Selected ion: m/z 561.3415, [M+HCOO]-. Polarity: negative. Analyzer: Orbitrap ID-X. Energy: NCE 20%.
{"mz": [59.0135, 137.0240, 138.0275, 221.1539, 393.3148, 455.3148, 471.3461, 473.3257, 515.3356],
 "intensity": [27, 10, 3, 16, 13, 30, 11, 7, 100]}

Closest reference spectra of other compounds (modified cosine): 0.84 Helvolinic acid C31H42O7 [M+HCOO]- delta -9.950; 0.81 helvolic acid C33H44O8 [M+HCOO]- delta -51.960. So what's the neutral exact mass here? 516.3451. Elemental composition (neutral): C31H48O6. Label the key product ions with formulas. 515.3356 C31H47O6-; 473.3257 C29H45O5-; 471.3461 C30H47O4-; 455.3148 C29H43O4-; 393.3148 C28H41O-; 221.1539 C14H21O2-; 137.0240 C7H5O3-; 59.0135 C2H3O2-. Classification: Steroid esters. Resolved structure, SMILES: CC(=O)OC1CC2(C)C(CC(O)C3C4(C)CCC(O)C(C)C4CCC32C)C1=C(CCC=C(C)C)C(=O)O. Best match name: fusidic acid. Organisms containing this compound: Escherichia coli.
